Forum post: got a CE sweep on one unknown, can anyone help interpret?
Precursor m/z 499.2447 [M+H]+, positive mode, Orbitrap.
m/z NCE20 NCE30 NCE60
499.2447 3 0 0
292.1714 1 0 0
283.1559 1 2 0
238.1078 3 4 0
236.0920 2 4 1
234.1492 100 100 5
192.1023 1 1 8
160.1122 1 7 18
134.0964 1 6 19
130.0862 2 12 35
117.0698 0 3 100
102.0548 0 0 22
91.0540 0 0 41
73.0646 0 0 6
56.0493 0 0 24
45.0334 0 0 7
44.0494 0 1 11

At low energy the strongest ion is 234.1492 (C14H20NO2+), but at high energy 117.0698 (C9H9+) outgrows it.
Question: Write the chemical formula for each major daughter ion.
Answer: 234.1492 C14H20NO2+; 160.1122 C11H14N+; 134.0964 C9H12N+; 130.0862 C6H12NO2+; 117.0698 C9H9+; 102.0548 C4H8NO2+; 91.0540 C7H7+; 56.0493 C3H6N+
Question: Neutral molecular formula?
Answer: C27H34N2O7
Question: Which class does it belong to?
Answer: Carboxylic acids and derivatives / Amino acids, peptides, and analogues
Question: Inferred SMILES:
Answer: CCOC(=O)C(CCc1ccccc1)NC(C)C(=O)N1Cc2cc(OC)c(OC)cc2CC1C(=O)O
Question: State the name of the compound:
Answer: Moexipril
